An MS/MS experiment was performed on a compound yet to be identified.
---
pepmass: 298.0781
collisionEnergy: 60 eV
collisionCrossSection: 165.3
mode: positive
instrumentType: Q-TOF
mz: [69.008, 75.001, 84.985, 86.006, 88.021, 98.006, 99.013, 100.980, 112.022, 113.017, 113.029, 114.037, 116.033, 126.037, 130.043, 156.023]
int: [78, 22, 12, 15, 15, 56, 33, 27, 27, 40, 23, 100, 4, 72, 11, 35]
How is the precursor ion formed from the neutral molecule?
[M+H]+
Which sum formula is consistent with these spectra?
C11H15N5OS2
Anyone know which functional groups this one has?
urea, thiazole
Structure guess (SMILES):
N(CC(C)c1nccs1)C(=O)Nc1nnc(CC)s1
